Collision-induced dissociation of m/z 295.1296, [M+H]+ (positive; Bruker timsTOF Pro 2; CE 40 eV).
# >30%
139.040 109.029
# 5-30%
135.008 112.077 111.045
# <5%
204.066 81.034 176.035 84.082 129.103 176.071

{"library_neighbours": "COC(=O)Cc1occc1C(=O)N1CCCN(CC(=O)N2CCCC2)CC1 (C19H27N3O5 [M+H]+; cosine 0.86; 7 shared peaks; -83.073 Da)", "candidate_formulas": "C14H18N2O5 (+2.6 ppm), C15H19FN2OS (+7.2 ppm), C13H19N4O2P (-7.6 ppm); 31 CHNOPSFCl formulas within 10 ppm", "formula": "C14H18N2O5", "fragments": "139.040 C7H7O3+, 135.008 C7H3O3+, 109.029 C6H5O2+", "smiles": "COC(=O)Cc1occc1C(=O)NC1CCC(=O)N(C)C1"}
